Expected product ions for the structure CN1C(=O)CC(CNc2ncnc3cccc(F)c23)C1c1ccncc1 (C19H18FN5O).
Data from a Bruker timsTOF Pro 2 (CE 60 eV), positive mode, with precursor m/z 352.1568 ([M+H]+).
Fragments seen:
high (above 30% of base peak) | 80.0502	117.0579	121.0768	130.0658	147.0358	164.0622	176.0624	186.0591
mid (5-30%) | 93.0577	94.0655	103.0550	105.0453	107.0612	120.0816	132.0812	145.0763	147.0923	149.0522	161.1085
Ion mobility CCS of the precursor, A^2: 180.7
